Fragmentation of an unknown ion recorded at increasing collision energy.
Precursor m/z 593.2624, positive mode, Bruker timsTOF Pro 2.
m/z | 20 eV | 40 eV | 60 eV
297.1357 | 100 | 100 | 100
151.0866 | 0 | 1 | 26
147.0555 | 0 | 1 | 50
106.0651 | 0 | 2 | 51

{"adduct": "[2M+H]+", "fragments": "297.1357 C16H17N4O2+, 151.0866 C8H11N2O+, 147.0555 C8H7N2O+, 106.0651 C7H8N+", "formula": "C16H16N4O2", "smiles": "O=C(CCc1ccncc1)NCc1ccc2[nH]c(=O)[nH]c2c1"}
